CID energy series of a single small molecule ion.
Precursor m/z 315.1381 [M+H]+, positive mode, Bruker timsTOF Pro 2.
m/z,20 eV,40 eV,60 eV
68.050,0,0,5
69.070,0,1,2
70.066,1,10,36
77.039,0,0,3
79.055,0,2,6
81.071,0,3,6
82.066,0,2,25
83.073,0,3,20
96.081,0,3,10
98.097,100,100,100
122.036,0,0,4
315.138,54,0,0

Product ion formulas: 98.097 C6H12N+, 83.073 C5H9N+, 82.066 C5H8N+, 70.066 C4H8N+. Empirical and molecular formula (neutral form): C14H22N2O4S. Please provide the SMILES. COc1cc(OC)cc(S(=O)(=O)NC2CCCNC2C)c1. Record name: 3,5-dimethoxy-N-(2-methylpiperidin-3-yl)benzene-1-sulfonamide.
